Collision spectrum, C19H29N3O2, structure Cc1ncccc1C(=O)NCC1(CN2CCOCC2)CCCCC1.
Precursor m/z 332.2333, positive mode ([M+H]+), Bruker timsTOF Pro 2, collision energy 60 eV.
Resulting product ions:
-----
184.1124 2
155.0858 5
137.0709 4 [C7H9N2O+]
129.0698 9
128.0621 3
120.0448 49 [C7H6NO+]
115.0545 2
109.1015 4 [C8H13+]
100.0759 8 [C5H10NO+]
92.0497 100 [C6H6N+]
82.0653 2 [C5H8N+]
81.0700 4 [C6H9+]
67.0546 7 [C5H7+]
65.0389 8 [C5H5+]
-----
CCS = 181.4
